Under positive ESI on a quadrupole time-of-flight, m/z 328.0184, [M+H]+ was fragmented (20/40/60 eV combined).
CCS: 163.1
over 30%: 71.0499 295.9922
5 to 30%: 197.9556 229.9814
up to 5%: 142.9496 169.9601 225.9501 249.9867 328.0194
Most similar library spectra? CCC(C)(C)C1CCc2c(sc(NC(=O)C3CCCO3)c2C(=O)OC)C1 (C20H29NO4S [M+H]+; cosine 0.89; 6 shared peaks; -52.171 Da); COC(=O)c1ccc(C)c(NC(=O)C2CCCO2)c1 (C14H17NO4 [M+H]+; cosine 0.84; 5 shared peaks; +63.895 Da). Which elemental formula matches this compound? C13H14BrNO4. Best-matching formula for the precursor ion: C13H15BrNO4+. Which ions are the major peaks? 295.9922 C12H11BrNO3+; 229.9814 C8H9BrNO2+; 197.9556 C7H5BrNO+; 169.9601 C6H5BrN+; 71.0499 C4H7O+. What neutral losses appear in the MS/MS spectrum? CH4O (methanol) to 295.9922. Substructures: ester, amide, methoxy, benzene ring, aryl bromide. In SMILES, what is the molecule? COC(=O)c1ccc(Br)cc1NC(=O)C1CCCO1.
